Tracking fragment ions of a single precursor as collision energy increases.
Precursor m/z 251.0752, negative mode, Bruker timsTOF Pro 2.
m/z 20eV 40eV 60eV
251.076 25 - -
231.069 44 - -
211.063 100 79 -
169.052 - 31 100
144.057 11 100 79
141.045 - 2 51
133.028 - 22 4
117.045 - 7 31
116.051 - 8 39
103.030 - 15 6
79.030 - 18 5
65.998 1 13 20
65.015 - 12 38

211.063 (C11H7N4O-) dominates at low energy and 169.052 (C9H5N4-) at high energy.
1. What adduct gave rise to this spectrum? [M-H]-
2. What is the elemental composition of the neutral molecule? C11H10F2N4O
3. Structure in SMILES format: C(NC(=O)c1cc(-c2ccncc2)[nH]n1)C(F)F
